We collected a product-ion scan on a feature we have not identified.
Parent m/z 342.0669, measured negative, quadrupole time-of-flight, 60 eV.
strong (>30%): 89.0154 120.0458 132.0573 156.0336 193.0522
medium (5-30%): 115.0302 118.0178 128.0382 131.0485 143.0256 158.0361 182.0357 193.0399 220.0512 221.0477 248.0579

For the [M-H]- case the neutral comes to 342.0669 + 1.0073 = 343.0742 Da.
Accurate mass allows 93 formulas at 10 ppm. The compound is C15H13N5O3S (+0.8 ppm, 12 rings plus double bonds).
The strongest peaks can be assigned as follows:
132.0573 C7H6N3-, loss of C8H6N2O3S
115.0302 C7H3N2-, loss of C8H9N3O3S
89.0154 C5HN2-, loss of C10H11N3O3S
Best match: CCc1noc2ncc(S(=O)(=O)Nc3cccc4[nH]ncc34)cc12 [C15H13N5O3S]
